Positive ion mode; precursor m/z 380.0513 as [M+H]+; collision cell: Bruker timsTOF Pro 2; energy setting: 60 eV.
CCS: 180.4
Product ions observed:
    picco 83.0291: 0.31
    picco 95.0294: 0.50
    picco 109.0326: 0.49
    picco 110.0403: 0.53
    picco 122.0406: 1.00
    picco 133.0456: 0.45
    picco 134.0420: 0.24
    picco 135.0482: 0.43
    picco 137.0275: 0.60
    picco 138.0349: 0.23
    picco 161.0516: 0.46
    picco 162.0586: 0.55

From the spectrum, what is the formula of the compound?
C16H11F2N3O4S
Which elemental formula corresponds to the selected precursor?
C16H12F2N3O4S+
Give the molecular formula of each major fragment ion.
138.0349 C7H5FNO+, 122.0406 C7H5FN+, 110.0403 C6H5FN+, 95.0294 C6H4F+
Substructure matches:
carboxylic acid; aniline nitrogen; sulfonamide; benzene ring; pyrazole; aryl fluoride
Tentative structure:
O=C(O)c1cc(F)ccc1NS(=O)(=O)c1cnn(-c2ccccc2F)c1
Record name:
5-fluoro-2-[1-(2-fluorophenyl)-1H-pyrazole-4-sulfonamido]benzoic acid
